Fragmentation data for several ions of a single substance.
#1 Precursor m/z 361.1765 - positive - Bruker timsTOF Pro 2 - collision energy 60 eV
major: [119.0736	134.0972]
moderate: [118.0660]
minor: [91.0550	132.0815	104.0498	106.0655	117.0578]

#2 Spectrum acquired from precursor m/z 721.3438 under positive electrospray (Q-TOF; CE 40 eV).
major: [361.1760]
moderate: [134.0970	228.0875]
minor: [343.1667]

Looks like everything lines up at 360.1692 from 361.1765 as [M+H]+, 360.1683 from 721.3438 as [2M+H]+ neutral.
Predicted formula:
C19H24N2O5
Top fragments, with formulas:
from the [2M+H]+ precursor, 361.1760 C19H25N2O5+, 228.0875 C10H14NO5+, 134.0970 C9H12N+
Proposed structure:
CCc1ccccc1N1CC(C(=O)N2CCOC(CC(=O)O)C2)CC1=O
What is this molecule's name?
2-{4-[1-(2-ethylphenyl)-5-oxopyrrolidine-3-carbonyl]morpholin-2-yl}acetic acid
